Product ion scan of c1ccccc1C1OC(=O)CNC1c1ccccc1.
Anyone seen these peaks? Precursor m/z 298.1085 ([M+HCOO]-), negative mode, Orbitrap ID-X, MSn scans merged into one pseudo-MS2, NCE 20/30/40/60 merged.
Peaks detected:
41.9981 4 CNO-
44.0139 6 CH2NO-
91.0552 22 C7H7-
130.0660 14 C9H8N-
131.0375 68 C8H5NO-
133.0528 5 C8H7NO-
146.0609 52 C9H8NO-
148.0765 32 C9H10NO-
164.0712 12 C9H10NO2-
192.0665 100
208.1129 18 C15H14N-
298.1093 11
